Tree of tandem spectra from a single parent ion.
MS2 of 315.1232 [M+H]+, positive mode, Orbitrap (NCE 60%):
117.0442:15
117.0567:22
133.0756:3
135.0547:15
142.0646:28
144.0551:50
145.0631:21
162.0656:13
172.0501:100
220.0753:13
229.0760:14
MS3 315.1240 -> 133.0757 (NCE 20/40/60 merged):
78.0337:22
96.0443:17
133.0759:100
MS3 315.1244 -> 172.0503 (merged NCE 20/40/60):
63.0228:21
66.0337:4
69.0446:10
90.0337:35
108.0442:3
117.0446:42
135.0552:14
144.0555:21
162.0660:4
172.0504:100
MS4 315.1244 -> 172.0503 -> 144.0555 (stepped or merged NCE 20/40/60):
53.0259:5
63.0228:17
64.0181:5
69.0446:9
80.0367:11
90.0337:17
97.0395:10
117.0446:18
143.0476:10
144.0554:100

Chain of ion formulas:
C19H15N4O+ -(C10H9N)-> C9H6N3O+ -(CO)-> C8H6N3+
FORMULA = C19H14N4O
SMILES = O=C(Nc1ccc2ccccc2c1)c1ccc(-n2cccn2)nc1
